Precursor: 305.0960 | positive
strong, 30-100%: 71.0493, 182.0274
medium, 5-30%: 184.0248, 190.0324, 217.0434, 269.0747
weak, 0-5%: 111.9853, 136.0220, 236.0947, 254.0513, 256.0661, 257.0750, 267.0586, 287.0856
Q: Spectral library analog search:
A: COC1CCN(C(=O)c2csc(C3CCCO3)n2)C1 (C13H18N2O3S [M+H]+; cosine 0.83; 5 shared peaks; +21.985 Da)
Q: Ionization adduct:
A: [M+H]+
Q: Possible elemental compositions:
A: C9H22Cl2N4OS (-1.4 ppm), C15H16N2O3S (+1.8 ppm), C7H21ClN6OS2 (-6.4 ppm), C8H16F3N4O3P (-8.2 ppm), C12H20N2O3S2 (-9.2 ppm); 59 CHNOPSFCl formulas within 10 ppm
Q: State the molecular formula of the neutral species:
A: C15H16N2O3S
Q: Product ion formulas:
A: 269.0747 C15H13N2OS+, 182.0274 C8H8NO2S+, 71.0493 C4H7O+
Q: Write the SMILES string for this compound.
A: Cc1cccc(O)c1NC(=O)c1csc(C2CCCO2)n1
Q: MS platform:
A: Bruker timsTOF Pro 2
Q: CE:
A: 40 eV
Q: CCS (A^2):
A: 169.2
